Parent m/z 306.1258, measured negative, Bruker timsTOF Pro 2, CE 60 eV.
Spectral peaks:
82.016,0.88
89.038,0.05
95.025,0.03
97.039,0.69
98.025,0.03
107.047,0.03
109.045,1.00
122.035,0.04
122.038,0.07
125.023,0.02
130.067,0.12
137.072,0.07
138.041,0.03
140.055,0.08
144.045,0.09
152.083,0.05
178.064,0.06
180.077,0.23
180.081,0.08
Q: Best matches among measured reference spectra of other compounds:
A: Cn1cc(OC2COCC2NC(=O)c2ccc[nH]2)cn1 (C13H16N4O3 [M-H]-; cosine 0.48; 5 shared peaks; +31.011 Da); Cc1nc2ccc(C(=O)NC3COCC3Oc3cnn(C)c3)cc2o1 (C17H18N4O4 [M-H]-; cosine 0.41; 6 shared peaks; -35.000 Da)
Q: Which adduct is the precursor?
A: [M-H]-
Q: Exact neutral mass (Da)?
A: 307.1332
Q: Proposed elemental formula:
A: C15H18FN3O3
Q: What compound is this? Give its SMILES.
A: Cn1nc(C(=O)NC(C)(CO)Cc2ccccc2F)cc1O
Q: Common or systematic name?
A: N-{2-[(2-fluorophenyl)methyl]-1-hydroxypropan-2-yl}-5-hydroxy-1-methyl-1H-pyrazole-3-carboxamide
